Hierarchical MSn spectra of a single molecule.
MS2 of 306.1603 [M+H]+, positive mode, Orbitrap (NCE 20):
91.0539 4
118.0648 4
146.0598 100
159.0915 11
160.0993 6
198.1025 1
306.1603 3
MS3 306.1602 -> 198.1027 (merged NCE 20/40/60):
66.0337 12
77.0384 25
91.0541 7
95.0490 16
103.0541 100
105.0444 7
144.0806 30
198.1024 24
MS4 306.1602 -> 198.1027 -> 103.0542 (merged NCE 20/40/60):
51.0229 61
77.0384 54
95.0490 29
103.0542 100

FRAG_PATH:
C19H20N3O+ -(C7H8O)-> C12H12N3+ -(C4H5N3)-> C8H7+
Formula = C19H19N3O
Name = (2-methoxyphenyl)(3-methyl-5-phenyl-4,5-dihydro-1H-pyrazol-1-yl)acetonitrile
Smiles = COc1ccccc1C(C#N)N1N=C(C)CC1c1ccccc1
